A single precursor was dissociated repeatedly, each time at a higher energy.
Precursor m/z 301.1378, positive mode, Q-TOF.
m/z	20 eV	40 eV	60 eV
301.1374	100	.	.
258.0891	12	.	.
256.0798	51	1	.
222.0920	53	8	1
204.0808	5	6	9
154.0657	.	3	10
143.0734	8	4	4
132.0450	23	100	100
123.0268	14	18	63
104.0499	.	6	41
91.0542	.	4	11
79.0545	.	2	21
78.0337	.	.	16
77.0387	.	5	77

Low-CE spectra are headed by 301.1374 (C17H21N2OS+); high-CE spectra are headed by 132.0450 (C8H6NO+).
What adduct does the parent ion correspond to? [M+H]+. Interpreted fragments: 256.0798 C15H14NOS+, 132.0450 C8H6NO+, 123.0268 C7H7S+, 104.0499 C7H6N+, 91.0542 C7H7+, 79.0545 C6H7+, 77.0387 C6H5+. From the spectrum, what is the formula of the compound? C17H20N2OS. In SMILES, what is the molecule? CN(C)Cc1cccc(NC(=O)c2sccc2C2CC2)c1.
